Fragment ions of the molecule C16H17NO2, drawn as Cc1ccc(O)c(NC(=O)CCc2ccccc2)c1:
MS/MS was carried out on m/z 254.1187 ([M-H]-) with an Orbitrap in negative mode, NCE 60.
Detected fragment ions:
# mass/charge intensity
107.037 24
120.081 104
121.053 140
122.061 999
